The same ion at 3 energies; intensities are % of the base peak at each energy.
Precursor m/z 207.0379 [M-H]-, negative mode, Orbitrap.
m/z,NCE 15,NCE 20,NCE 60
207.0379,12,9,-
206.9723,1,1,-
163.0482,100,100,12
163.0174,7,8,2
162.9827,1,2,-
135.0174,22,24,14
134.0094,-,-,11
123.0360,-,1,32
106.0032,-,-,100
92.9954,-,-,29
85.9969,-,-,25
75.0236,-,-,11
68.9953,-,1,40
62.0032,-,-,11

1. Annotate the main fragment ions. 163.0482 C6H6F3N2-; 135.0174 C4H2F3N2-; 134.0094 C4HF3N2-; 123.0360 C6H4FN2-; 68.9953 CF3-
2. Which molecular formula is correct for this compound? C7H7F3N2O2
3. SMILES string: CCn1cc(C(=O)O)c(C(F)(F)F)n1
